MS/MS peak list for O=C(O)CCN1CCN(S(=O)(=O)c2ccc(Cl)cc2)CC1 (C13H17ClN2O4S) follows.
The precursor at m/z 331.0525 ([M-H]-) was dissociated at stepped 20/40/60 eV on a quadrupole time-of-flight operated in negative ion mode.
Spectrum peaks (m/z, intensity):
63.963:2 111.001:30 174.963:44 189.974:25 259.032:100 331.053:67
CCS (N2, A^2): 170.6
